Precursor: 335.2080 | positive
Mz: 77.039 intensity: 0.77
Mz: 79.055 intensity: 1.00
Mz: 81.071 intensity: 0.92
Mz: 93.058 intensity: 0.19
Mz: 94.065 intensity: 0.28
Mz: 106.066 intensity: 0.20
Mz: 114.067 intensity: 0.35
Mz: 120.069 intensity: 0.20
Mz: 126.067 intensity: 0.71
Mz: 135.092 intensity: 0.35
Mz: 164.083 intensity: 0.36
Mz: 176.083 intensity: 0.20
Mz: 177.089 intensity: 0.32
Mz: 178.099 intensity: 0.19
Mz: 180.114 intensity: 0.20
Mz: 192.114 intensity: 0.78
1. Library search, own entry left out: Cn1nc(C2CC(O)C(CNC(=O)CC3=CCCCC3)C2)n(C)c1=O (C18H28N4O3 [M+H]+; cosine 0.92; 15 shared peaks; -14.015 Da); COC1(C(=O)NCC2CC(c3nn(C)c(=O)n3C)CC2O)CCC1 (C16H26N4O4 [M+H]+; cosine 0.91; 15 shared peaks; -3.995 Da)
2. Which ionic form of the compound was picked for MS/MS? [M+H]+
3. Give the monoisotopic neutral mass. 334.2005
4. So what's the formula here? C17H26N4O3
5. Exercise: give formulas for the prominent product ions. 192.114 C10H14N3O+, 164.083 C8H10N3O+, 126.067 C5H8N3O+, 114.067 C4H8N3O+, 94.065 C6H8N+, 81.071 C6H9+, 79.055 C6H7+, 77.039 C6H5+
6. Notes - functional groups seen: amide; alcohol
7. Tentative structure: Cn1nc(C2CC(O)C(CNC(=O)C=C3CCCC3)C2)n(C)c1=O
8. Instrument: Bruker timsTOF Pro 2
9. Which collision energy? 60 eV
10. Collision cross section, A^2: 183.5
